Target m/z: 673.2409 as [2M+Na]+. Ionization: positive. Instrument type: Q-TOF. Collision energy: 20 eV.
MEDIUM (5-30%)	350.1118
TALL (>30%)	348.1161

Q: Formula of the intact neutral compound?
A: C15H20FN3O2S
Q: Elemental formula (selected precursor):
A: C30H40F2N6NaO4S2+
